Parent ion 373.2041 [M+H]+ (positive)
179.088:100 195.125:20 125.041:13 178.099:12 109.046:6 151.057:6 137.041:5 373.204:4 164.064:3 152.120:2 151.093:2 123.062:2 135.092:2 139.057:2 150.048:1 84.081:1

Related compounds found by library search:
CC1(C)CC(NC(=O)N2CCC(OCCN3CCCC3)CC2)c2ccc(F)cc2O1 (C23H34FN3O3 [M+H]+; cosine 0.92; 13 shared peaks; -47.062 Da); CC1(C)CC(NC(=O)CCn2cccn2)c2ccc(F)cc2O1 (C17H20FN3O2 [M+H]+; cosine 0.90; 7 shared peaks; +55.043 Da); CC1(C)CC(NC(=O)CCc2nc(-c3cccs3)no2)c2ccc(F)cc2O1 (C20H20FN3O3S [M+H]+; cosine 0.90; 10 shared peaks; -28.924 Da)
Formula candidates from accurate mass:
C20H25FN4O2 (+1.8 ppm), C20H28N4OS (-4.2 ppm), C23H24N4O (+4.9 ppm); 63 CHNOPSFCl formulas within 10 ppm
MolecularFormula:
C20H25FN4O2
For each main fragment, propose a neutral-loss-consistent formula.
179.088 C11H12FO+, 151.057 C9H8FO+, 137.041 C8H6FO+, 125.041 C7H6FO+, 109.046 C7H6F+
Rings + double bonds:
10
Which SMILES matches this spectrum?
CC1(C)CC(NC(=O)N2CCC(c3cn[nH]c3)CC2)c2ccc(F)cc2O1
Instrument:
Bruker timsTOF Pro 2
Which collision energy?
stepped 20/40/60 eV
Collision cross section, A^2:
195.0
